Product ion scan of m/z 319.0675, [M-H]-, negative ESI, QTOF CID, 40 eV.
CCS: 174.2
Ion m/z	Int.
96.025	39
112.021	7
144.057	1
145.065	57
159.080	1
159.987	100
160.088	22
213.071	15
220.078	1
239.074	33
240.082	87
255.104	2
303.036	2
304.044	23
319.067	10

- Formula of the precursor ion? C14H12FN4O2S-
- Fragment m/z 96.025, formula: C5H3FN-
- Which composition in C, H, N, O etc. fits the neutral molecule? C14H13FN4O2S
- What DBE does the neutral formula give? 10
- Functional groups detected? aniline nitrogen, sulfonamide, benzene ring, pyridine, imidazole, aryl fluoride
- Report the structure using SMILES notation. c12cc(NS(=O)(=O)c3cncc(F)c3)ccc1n(C)c(C)n2
- Proper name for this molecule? N-(1,2-dimethyl-1H-1,3-benzodiazol-5-yl)-5-fluoropyridine-3-sulfonamide
